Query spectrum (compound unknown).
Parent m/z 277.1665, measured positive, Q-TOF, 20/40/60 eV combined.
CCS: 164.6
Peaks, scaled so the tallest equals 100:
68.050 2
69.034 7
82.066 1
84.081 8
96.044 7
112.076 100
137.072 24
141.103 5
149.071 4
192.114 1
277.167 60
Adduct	[M+H]+
Formula	C14H20N4O2
Rdbe	7
Smiles	COc1ncnc2c1CN(CCN1CCCC1=O)CC2
